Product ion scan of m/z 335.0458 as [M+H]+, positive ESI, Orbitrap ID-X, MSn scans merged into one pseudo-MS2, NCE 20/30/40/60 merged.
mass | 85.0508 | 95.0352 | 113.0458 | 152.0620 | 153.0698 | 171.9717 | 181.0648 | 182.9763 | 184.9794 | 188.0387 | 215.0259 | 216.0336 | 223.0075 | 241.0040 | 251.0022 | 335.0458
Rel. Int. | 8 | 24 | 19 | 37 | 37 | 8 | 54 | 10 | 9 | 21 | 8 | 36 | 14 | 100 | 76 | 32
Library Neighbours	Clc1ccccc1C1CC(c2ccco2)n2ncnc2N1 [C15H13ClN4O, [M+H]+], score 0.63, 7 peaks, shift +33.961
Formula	C15H12Cl2N4O
Fragments	251.0022 C13H9Cl2O+; 241.0040 C9H7Cl2N4+; 223.0075 C12H9Cl2+; 188.0387 C12H9Cl+; 182.9763 C9H5Cl2+; 181.0648 C13H9O+; 171.9717 C7H4Cl2N+; 95.0352 C3H3N4+
Groups	benzene ring; furan; aryl chloride
Smiles	N1c2ncnn2C(c2ccco2)CC1c1ccc(Cl)c(Cl)c1
Name	5-(3,4-dichlorophenyl)-7-(2-furyl)-4,5,6,7-tetrahydro[1,2,4]triazolo[1,5-a]pyrimidine
